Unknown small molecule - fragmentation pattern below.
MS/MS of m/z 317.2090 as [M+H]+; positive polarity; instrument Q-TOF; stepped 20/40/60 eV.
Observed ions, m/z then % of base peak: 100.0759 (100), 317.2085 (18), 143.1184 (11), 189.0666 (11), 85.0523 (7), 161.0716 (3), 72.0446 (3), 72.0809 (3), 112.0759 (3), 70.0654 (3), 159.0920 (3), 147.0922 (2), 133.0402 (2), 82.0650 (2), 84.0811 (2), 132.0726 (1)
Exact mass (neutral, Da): 316.2012. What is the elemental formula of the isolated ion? C16H25N6O+. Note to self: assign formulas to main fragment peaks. 143.1184 C7H15N2O+; 100.0759 C5H10NO+; 85.0523 C2H5N4+; 72.0446 C3H6NO+. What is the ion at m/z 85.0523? C2H5N4+. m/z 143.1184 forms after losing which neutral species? C9H10N4. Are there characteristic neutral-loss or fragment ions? 100.0759 = methylene-morpholinium. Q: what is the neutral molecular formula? C16H24N6O. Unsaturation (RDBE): 8. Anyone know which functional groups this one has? secondary amine; tertiary amine; benzene ring; morpholine. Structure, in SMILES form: Cc1cccc(C)c1-n1nnnc1CNCC1CN(C)CCO1.
